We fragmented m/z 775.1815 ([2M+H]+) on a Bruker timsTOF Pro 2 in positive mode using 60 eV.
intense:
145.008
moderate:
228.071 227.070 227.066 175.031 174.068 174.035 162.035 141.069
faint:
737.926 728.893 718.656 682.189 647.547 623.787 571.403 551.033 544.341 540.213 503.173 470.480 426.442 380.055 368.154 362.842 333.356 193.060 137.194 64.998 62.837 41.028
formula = C16H16F3N3O3S
groups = sulfonamide, benzene ring, pyrazole, trifluoromethyl
smiles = O(c1cccc(C2=CCN(S(=O)(=O)c3ccn(C)n3)CC2)c1)C(F)(F)F
